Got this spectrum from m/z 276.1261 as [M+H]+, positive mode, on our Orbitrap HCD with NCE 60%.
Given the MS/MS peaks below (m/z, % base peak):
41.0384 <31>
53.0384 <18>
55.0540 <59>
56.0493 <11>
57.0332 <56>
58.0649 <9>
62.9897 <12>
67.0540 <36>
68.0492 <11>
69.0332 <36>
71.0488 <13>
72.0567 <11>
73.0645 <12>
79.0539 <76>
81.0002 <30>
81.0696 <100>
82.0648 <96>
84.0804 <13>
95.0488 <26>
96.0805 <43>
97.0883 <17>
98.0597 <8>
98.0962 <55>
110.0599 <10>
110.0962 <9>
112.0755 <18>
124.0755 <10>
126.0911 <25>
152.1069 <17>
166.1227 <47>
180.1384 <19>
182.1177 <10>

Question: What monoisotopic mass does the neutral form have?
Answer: 275.1191
Question: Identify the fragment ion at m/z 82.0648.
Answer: C5H8N+
Question: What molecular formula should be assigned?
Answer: C12H21NO4S
Question: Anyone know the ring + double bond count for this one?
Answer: 3
Question: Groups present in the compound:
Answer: amide, piperidine
Question: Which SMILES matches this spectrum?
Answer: CC1(C(=O)N2CCC(CS(C)(=O)=O)CC2)COC1
